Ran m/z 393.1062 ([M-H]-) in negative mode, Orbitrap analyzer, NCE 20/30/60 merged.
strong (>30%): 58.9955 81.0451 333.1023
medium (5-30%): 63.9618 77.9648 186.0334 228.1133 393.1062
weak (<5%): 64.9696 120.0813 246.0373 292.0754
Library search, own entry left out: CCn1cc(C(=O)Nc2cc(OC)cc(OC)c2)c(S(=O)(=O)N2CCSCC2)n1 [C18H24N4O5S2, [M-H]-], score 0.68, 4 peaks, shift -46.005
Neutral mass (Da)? 394.1133
Formula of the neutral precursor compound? C17H22N4O3S2
Degree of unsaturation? 9
SMILES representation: Cc1cc(C)cc(NC(=O)c2cn(C)nc2S(=O)(=O)N2CCSCC2)c1
Substance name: N-(3,5-DIMETHYLPHENYL)-1-METHYL-3-(THIOMORPHOLINE-4-SULFONYL)-1H-PYRAZOLE-4-CARBOXAMIDE
